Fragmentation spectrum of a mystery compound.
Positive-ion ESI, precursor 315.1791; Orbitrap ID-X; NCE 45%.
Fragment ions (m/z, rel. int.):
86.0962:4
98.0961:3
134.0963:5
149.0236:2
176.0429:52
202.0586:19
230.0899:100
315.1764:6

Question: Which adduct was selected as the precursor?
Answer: [M+H]+
Question: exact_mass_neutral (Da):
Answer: 314.1718
Question: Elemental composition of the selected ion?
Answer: C15H22F3N4+
Question: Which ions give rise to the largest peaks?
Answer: 230.0899 C10H11F3N3+; 202.0586 C8H7F3N3+; 176.0429 C6H5F3N3+; 134.0963 C9H12N+; 98.0961 C6H12N+; 86.0962 C5H12N+
Question: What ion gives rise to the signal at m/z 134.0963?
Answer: C9H12N+
Question: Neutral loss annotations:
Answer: C5H11N (piperidine) to 230.0899
Question: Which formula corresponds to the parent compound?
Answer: C15H21F3N4
Question: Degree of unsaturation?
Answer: 6
Question: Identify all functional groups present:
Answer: tertiary amine, aniline nitrogen, piperidine, pyrimidine, trifluoromethyl
Question: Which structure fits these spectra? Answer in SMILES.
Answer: FC(F)(F)c1ccnc(N2CCC(N3CCCCC3)CC2)n1
